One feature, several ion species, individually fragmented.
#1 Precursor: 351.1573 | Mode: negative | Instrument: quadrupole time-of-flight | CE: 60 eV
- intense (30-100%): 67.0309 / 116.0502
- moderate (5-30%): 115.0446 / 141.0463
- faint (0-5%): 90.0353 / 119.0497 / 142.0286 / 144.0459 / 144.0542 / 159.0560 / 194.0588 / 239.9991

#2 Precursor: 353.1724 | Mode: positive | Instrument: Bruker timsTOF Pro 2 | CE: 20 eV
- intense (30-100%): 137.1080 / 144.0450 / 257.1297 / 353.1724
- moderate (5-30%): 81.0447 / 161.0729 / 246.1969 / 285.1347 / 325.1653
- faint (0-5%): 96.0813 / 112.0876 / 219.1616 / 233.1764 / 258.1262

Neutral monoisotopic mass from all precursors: 352.1646 from 351.1573 as [M-H]-; 352.1651 from 353.1724 as [M+H]+.
Identify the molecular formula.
C18H20N6O2
Give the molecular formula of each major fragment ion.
from the [M-H]- precursor, 159.0560 C9H7N2O-; 142.0286 C9H4NO-; 116.0502 C8H6N-; 115.0446 C8H5N-; 67.0309 C3H3N2-
Deduced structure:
O=C(NC1CC(Cn2ccnc2)CC1O)c1ccc(-n2ccnn2)cc1
Putative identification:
rac-N-[(1R,2R)-2-hydroxy-4-[(1H-imidazol-1-yl)methyl]cyclopentyl]-4-(1H-1,2,3-triazol-1-yl)benzamide
